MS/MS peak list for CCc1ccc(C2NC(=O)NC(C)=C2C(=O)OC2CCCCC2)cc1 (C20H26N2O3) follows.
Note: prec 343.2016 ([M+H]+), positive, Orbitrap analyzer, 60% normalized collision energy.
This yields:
30-100% | 159.0802 [C11H11O+]; 172.1120 [C12H14N+]
5-30% | 183.0804 [C13H11O+]; 131.0852 [C10H11+]; 134.0961 [C9H12N+]; 200.1071 [C13H14NO+]; 157.1009 [C12H13+]; 129.0695; 155.0448 [C6H7N2O3+]; 91.0539 [C7H7+]; 141.0697; 55.0540 [C4H7+]
